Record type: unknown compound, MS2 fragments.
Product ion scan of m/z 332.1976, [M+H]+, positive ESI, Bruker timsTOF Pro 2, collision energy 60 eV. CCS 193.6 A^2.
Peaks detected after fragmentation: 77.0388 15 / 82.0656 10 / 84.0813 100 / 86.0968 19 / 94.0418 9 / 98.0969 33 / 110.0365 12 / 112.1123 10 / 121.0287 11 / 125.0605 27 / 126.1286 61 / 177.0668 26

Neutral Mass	331.1896
Precursor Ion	C18H26N3O3+
Fragments	177.0668 C9H9N2O2+; 126.1286 C8H16N+; 125.0605 C7H9O2+; 121.0287 C7H5O2+; 98.0969 C6H12N+; 86.0968 C5H12N+; 84.0813 C5H10N+; 77.0388 C6H5+
Diagnostic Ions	84.0813 = tetrahydropyridinium (piperidine type); 77.0388 = phenyl
Formula	C18H25N3O3
Rdbe	8
Groups	methoxy, tertiary amine, benzene ring, piperidine
Smiles	CCCN1CCCC(c2nc(-c3ccc(OC)c(OC)c3)no2)C1
